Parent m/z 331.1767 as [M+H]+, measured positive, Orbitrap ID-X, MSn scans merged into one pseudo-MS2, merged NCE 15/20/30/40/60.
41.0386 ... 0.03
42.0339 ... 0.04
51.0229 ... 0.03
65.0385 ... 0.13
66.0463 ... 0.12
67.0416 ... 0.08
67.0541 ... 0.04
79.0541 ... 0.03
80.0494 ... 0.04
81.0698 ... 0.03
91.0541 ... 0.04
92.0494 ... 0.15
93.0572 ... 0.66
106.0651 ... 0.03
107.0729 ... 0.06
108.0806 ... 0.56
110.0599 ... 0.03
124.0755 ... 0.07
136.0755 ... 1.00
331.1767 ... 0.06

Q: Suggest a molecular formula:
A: C17H22N4O3
Q: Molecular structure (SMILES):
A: Cc1cc(C)c(CNC(=O)c2n[nH]c3c2CC(C)OC3C)c(=O)[nH]1
